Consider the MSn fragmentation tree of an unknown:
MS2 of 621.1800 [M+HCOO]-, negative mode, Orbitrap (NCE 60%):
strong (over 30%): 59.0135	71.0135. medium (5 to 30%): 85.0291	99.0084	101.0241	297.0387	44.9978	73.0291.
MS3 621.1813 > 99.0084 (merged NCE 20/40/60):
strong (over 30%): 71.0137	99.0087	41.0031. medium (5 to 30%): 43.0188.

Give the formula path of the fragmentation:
C29H33O15- -(C25H30O12)-> C4H3O3-
formula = C28H32O13
class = Lignans, neolignans and related compounds > Lignan lactones > Podophyllotoxins
np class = Shikimates and Phenylpropanoids / Lignans / Arylnaphthalene and aryltetralin lignans
smiles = COc1cc(C2c3cc4c(cc3C(OC3OC(CO)C(O)C(O)C3O)C3COC(=O)C23)OCO4)cc(OC)c1OC
name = Podophyllotoxin 4-O-glucoside
